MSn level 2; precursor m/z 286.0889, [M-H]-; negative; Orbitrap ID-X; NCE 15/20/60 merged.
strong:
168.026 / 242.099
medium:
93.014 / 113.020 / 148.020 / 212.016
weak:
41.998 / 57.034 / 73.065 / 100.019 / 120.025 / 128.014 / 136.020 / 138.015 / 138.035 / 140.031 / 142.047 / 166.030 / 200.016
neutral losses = CO2 (carbon dioxide) to 242.099
diagnostic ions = 41.998 = cyanate
formula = C13H15F2NO4
rdbe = 6
groups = carboxylic acid; carbamate; benzene ring; aryl fluoride
smiles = CC(C)(C)OC(=O)NC(C(=O)O)c1ccc(F)cc1F
